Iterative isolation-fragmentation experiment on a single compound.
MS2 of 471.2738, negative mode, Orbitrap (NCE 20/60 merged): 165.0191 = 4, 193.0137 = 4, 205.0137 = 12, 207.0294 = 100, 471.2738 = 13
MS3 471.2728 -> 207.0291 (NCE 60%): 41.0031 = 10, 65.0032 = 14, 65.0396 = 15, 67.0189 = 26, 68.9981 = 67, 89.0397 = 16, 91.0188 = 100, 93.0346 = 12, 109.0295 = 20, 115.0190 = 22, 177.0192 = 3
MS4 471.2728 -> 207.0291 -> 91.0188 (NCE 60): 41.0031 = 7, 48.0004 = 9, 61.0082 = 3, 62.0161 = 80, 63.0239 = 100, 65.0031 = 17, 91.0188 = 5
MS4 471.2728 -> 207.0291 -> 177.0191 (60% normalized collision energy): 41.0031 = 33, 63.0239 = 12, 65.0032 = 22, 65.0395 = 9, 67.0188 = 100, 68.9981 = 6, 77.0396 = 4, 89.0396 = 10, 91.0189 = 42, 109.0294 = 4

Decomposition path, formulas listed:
C28H39O6- -(C18H32O)-> C10H7O5- -(CH2O)-> C9H5O4-
Q: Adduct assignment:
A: [M-H]-
Q: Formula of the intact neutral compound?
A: C28H40O6
Q: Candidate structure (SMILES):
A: CC(C)CC(c1c(O)c(C=O)c(O)c(C=O)c1O)C1(C)CCC2C1C1C(CCC2(C)O)C1(C)C
